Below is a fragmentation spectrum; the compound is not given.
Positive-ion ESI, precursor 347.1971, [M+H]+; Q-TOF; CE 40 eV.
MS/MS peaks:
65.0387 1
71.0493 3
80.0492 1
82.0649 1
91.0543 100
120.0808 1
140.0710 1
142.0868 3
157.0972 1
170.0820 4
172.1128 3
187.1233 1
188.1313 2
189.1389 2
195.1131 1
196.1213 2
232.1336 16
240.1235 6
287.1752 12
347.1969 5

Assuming [M+H]+, subtracting the adduct gives 347.1971 - 1.0073 = 346.1898 Da for the neutral.
Accurate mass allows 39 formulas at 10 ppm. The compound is C19H26N2O4 (+1.6 ppm, 8 rings plus double bonds).
Annotated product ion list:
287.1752 C17H23N2O2+, loss of C2H4O2
240.1235 C12H18NO4+, loss of C7H9N
232.1336 C14H18NO2+, loss of C5H9NO2
172.1128 C12H14N+, loss of C7H13NO4
170.0820 C8H12NO3+, loss of C11H15NO
91.0543 C7H7+, loss of C12H20N2O4; benzyl/tropylium
71.0493 C4H7O+, loss of C15H20N2O3
Annotation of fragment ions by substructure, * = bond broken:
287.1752 *C1(NC(=O)C2CCCO2)CCCN(Cc2ccccc2)C1
240.1235 *CCCC(C*)(NC(=O)C1CCCO1)C(=O)OC
232.1336 *C1(C(=O)OC)CCCN(Cc2ccccc2)C1
172.1128 *C1(*)CCCN(Cc2ccccc2)C1
Record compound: methyl 1-benzyl-3-(oxolane-2-amido)piperidine-3-carboxylate [C19H26N2O4] COC(=O)C1(NC(=O)C2CCCO2)CCCN(Cc2ccccc2)C1
